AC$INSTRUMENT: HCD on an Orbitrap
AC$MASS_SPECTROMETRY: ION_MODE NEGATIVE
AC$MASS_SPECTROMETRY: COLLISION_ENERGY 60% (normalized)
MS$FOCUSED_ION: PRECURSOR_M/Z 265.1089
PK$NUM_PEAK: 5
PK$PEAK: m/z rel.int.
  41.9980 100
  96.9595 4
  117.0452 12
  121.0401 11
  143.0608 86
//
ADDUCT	[M-H]-
FORMULA	C15H14N4O
FRAGMENTS	143.0608 C9H7N2-; 121.0401 C6H5N2O-; 117.0452 C7H5N2-; 41.9980 CNO-
GROUPS	amide; benzene ring; pyridine; imidazole
NAME	N-[1-(1H-benzimidazol-2-yl)ethyl]pyridine-3-carboxamide
SMILES	CC(NC(=O)c1cccnc1)c1nc2ccccc2[nH]1
